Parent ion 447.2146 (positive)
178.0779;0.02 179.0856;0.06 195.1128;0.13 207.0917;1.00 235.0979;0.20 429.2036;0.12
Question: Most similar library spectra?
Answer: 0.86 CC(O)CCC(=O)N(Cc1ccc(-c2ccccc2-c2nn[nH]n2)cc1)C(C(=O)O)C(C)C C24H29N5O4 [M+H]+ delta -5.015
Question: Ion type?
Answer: [M+H]+
Question: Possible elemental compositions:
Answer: C26H29F3O3 (+1.0 ppm), C15H35ClN6O5S (-1.1 ppm), C24H26N6O3 (+1.5 ppm), C21H33ClF2N4S (-2.1 ppm), C18H36F2N2O4S2 (-2.5 ppm); 85 CHNOPSFCl formulas within 5 ppm
Question: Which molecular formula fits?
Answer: C24H26N6O3
Question: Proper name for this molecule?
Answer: Olmesartan
Question: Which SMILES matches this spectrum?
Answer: CC(C)(O)c1nc(CCC)n(Cc2ccc(-c3ccccc3-c3nn[nH]n3)cc2)c1C(=O)O
Question: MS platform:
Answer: Orbitrap ID-X
Question: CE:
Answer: 20% (normalized)
